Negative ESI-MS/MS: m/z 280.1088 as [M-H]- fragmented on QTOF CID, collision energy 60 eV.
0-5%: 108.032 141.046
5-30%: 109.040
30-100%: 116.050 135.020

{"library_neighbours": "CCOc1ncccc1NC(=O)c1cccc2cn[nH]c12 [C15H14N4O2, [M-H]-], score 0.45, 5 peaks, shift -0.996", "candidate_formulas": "C16H15N3O2 (-1.2 ppm), C7H17FN7O2P (-1.6 ppm), C9H15N9S (-3.7 ppm); 22 CHNOPSFCl formulas within 10 ppm", "formula": "C16H15N3O2", "fragments": "141.046 C9H5N2-; 135.020 C6H3N2O2-; 116.050 C8H6N-; 109.040 C5H5N2O-; 108.032 C5H4N2O-", "rdbe": "11", "smiles": "n1(CC)c(C(=O)Nc2cnccc2O)cc2ccccc21"}
